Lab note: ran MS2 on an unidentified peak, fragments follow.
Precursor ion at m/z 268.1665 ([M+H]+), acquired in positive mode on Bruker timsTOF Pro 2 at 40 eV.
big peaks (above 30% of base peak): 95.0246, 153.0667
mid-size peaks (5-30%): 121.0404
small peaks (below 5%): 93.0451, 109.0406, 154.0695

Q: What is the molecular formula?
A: C13H21N3O3
Q: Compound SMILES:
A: COCCn1ccc(C(=O)N2CCOCC(C)C2)n1
